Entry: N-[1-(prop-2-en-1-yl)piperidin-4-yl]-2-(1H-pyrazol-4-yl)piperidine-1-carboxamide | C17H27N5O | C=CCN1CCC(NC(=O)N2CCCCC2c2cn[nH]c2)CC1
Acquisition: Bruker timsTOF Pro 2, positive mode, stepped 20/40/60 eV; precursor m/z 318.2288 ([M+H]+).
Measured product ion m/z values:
# Mass|rel. int.|annotation
167.1188|100|C9H15N2O+
318.2294|51|C17H28N5O+
124.1129|36|C8H14N+
152.1192|35|C8H14N3+
81.0449|28|C4H5N2+
178.0983|26|C9H12N3O+
107.0612|10|C6H7N2+
80.0495|9|C5H6N+
141.1393|8|C8H17N2+
125.0720|8|C6H9N2O+
135.0928|8|C8H11N2+
133.0771|7|C8H9N2+
82.0652|6|C5H8N+
150.1035|5|C8H12N3+
135.0554|4|C7H7N2O+
96.0816|3|C6H10N+
CCS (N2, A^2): 178.5
